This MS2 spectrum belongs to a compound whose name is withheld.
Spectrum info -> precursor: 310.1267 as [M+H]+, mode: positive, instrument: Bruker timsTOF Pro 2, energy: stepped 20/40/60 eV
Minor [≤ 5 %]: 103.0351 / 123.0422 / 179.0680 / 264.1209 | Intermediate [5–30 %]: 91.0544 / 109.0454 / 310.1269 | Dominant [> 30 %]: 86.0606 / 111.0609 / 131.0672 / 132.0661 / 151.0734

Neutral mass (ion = [M+H]+): 310.1267 - 1.0073 = 309.1194 Da.
10 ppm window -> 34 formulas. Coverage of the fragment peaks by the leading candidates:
C13H18F3NO4 +2.0 ppm, 99%
C13H21F2NO3S -5.2 ppm, 82%
C16H17F2NO3 +5.7 ppm, 83%
C11H15F4N5O -6.0 ppm, 69%
The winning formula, C13H18F3NO4, shows a +2.0 ppm deviation and RDBE 4.
Observed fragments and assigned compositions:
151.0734 C7H10F3+, loss of C6H9NO4
132.0661 C5H10NO3+, loss of C8H9F3O
131.0672 C7H9F2+, loss of C6H10FNO4
111.0609 C7H8F+, loss of C6H11F2NO4
86.0606 C4H8NO+, loss of C9H11F3O3
The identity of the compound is O=C(O)C1COCCN1C(=O)C1CCCC(C(F)(F)F)C1, formula C13H18F3NO4.
